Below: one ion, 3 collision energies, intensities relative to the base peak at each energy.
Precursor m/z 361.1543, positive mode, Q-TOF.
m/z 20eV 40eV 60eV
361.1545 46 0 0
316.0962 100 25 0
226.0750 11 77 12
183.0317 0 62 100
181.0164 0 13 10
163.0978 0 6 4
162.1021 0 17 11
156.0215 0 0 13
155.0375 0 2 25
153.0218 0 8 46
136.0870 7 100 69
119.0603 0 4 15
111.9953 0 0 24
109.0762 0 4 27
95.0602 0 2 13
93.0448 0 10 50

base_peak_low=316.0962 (C15H15ClN5O+); base_peak_high=183.0317 (C8H8ClN2O+)
Q: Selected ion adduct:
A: [M+H]+
Q: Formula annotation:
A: C17H21ClN6O
Q: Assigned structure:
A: Cc1nccnc1N1CCN(c2ncc(C(=O)N(C)C)cc2Cl)CC1
